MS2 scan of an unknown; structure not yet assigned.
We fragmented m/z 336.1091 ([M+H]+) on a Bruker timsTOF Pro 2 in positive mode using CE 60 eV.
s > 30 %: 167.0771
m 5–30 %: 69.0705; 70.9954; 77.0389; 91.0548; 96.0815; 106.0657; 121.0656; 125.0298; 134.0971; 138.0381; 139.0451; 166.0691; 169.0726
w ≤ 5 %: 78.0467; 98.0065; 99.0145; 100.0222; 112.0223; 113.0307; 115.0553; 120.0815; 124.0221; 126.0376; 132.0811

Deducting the [M+H]+ adduct from the precursor gives 336.1091 - 1.0073 = 335.1018 Da.
Formula: C17H21NO2S2, +1.4 ppm, RDBE 8 (one of 67 candidates at 10 ppm).
Top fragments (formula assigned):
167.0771 C9H13NS+, loss of C8H9O2S
166.0691 C9H12NS+, loss of C8H10O2S
138.0381 C7H8NS+, loss of C10H14O2S
121.0656 C8H9O+, loss of C9H13NOS2
91.0548 C7H7+, loss of C10H15NO2S2; benzyl/tropylium
Identified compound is 2-cyclopentyl-4-{[(3-methoxyphenyl)methanesulfinyl]methyl}-1,3-thiazole; C17H21NO2S2; COc1cccc(CS(=O)Cc2csc(C3CCCC3)n2)c1
